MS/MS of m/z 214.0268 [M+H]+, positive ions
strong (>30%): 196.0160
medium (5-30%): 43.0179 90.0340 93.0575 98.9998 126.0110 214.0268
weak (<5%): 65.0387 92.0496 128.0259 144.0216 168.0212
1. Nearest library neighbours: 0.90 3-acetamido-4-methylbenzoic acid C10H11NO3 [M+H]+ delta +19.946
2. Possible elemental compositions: C9H8ClNO3 (+1.2 ppm), C8H8NO4P (+2.0 ppm), C10H3F4N (-3.0 ppm), C5H9FNO5P (-3.4 ppm), C6H9ClFNO4 (-4.2 ppm); 7 CHNOPSFCl formulas within 5 ppm
3. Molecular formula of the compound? C9H8ClNO3
4. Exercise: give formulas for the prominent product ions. 196.0160 C9H7ClNO2+, 126.0110 C6H5ClN+, 93.0575 C6H7N+, 90.0340 C6H4N+, 43.0179 C2H3O+
5. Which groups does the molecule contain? carboxylic acid, amide, benzene ring, aryl chloride
6. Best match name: 5-acetamido-2-chlorobenzoic acid
7. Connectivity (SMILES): CC(=O)Nc1ccc(Cl)c(C(=O)O)c1
8. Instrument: Orbitrap ID-X
9. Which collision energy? stepped or merged NCE 15/20/60
